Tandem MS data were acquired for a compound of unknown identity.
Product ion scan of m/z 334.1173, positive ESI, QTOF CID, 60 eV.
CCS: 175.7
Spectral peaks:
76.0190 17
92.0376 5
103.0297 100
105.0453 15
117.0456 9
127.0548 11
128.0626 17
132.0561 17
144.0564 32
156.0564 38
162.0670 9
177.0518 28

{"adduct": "[M+H]+", "formula": "C17H14F3N3O", "smiles": "c1(C#N)ccnc(N2CC(O)CC2c2cccc(C(F)(F)F)c2)c1"}
